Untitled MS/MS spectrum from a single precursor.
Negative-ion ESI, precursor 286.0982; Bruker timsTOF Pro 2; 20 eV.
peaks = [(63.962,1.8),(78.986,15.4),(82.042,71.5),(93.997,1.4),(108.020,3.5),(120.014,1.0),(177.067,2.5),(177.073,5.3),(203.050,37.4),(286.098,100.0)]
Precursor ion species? [M-H]-
Candidate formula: C10H17N5O3S
Give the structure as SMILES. CS(=O)(=O)N1CCC(NC(=O)Nc2cn[nH]c2)CC1
